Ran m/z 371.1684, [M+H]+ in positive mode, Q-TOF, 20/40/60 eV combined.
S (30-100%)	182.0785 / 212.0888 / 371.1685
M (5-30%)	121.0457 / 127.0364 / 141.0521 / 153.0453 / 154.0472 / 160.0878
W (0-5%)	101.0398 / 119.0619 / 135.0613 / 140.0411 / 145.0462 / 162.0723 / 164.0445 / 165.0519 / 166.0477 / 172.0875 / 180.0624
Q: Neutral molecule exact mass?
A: 370.1605
Q: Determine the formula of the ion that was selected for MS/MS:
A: C20H21F2N4O+
Q: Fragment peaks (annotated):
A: 212.0888 C11H12F2NO+; 182.0785 C10H10F2N+; 127.0364 C7H5F2+
Q: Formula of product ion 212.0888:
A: C11H12F2NO+
Q: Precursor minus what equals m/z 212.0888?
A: C9H9N3
Q: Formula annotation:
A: C20H20F2N4O
Q: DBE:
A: 12
Q: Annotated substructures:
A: tertiary amine, benzene ring, morpholine, aryl fluoride
Q: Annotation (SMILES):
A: Cn1c(CN2CCOC(c3ccc(F)cc3F)C2)nnc1-c1ccccc1
Q: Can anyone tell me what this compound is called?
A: 2-(2,4-difluorophenyl)-4-[(4-methyl-5-phenyl-4H-1,2,4-triazol-3-yl)methyl]morpholine
